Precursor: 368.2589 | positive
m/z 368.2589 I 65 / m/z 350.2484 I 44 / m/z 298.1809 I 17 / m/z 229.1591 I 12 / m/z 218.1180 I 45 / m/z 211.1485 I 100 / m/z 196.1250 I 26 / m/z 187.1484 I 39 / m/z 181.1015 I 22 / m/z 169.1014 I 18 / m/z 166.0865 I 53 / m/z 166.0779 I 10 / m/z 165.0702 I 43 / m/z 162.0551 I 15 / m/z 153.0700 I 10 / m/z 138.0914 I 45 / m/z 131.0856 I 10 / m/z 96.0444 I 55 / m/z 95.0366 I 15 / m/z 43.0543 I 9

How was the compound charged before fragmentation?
[M+H-2H2O]+
Identify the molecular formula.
C24H37NO4
Which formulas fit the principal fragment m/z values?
298.1809 C19H24NO2+, 229.1591 C16H21O+, 218.1180 C13H16NO2+, 211.1485 C16H19+, 96.0444 C5H6NO+, 95.0366 C5H5NO+, 43.0543 C3H7+
Report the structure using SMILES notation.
COC1CC(=O)C23C(=O)NC(CC(C)C)C2C(C)C(C)=CC3C=C(C)CCC1O
Instrument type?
Orbitrap ID-X, MSn scans merged into one pseudo-MS2
Which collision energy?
stepped or merged NCE 20/30/40/60
